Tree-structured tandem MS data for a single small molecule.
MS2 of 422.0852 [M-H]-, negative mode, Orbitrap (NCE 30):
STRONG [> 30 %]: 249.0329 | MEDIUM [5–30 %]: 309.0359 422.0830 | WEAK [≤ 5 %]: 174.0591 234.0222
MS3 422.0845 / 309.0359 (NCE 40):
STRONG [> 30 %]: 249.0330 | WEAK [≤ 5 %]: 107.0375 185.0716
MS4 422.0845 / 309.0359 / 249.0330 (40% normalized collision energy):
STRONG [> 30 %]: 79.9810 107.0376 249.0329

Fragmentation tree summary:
C18H20N3O5S2-, minus C5H7NO2 gives C13H13N2O3S2-, minus C2H4S gives C11H9N2O3S-
formula	C18H21N3O5S2
name	Prinomastat
smiles	CC1(C)SCCN(S(=O)(=O)c2ccc(Oc3ccncc3)cc2)C1C(=O)NO
